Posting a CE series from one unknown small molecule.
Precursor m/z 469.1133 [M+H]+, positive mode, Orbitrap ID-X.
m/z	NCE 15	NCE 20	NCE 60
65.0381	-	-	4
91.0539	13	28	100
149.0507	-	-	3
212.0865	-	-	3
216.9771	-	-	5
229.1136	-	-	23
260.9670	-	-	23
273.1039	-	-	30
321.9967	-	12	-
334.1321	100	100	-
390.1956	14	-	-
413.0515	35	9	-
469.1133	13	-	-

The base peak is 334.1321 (C17H19FN2O4+) when the collision energy is low and 91.0539 (C7H7+) when it is high.
fragments	413.0515 C17H19BrFN2O4+; 390.1956 C21H27FN2O4+; 334.1321 C17H19FN2O4+; 321.9967 C10H12BrFN2O4+; 260.9670 C8H7BrFN2O2+; 91.0539 C7H7+
formula	C21H26BrFN2O4
smiles	CC(C)(C)OC(=O)Nc1cc(Br)c(NCC(O)COCc2ccccc2)cc1F
name	(R)-tert-butyl (4-((3-(benzyloxy)-2-hydroxypropyl)aMino)-5-broMo-2-fluorophenyl)carbaMate
